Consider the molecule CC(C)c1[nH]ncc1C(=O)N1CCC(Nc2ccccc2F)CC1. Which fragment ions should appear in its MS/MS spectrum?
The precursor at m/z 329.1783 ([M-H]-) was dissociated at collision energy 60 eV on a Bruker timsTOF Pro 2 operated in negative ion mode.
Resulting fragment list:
Medium (5-30%): 108.033 [C5H4N2O-]; 135.056 [C7H7N2O-]; 164.081 [C8H10N3O-]. Tall (>30%): 93.047; 110.041 [C6H5FN-]; 116.050 [C8H6N-]; 121.040 [C6H5N2O-]; 136.059.
CCS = 190.3
